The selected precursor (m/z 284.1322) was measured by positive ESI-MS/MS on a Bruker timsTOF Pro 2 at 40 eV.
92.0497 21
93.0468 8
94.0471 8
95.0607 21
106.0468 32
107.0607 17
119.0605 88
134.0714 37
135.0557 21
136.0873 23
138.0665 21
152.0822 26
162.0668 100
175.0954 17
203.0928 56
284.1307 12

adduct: [M+H]+
candidate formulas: C12H15F2N5O (+1.6 ppm), C14H21NO3S (+2.5 ppm), C15H14FN5 (+5.7 ppm), C10H21NO8 (-6.3 ppm); 18 CHNOPSFCl formulas within 10 ppm
formula: C12H15F2N5O
smiles: Cc1nn(C)c(-n2ccnc2C)c1C(=O)NCC(F)F
